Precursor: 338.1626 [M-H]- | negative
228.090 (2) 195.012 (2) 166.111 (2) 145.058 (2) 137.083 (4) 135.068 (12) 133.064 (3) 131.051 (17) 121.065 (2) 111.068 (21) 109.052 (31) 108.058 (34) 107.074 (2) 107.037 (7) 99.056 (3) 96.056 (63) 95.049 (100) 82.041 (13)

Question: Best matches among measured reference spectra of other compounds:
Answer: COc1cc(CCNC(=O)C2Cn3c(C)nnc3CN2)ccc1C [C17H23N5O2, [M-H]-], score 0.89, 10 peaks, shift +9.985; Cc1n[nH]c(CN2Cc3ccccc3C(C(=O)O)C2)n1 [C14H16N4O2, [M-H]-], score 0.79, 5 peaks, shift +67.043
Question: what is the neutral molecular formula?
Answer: C18H21N5O2
Question: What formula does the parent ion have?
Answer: C18H20N5O2-
Question: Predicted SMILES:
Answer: CNC(=O)C1Cn2c(C)nnc2CN1Cc1c(C)oc2ccccc12
Question: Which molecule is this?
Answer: N,3-dimethyl-7-[(2-methyl-1-benzofuran-3-yl)methyl]-5H,6H,7H,8H-[1,2,4]triazolo[4,3-a]pyrazine-6-carboxamide
Question: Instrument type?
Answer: Bruker timsTOF Pro 2
Question: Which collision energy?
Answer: 60 eV
Question: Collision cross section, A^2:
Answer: 184.6
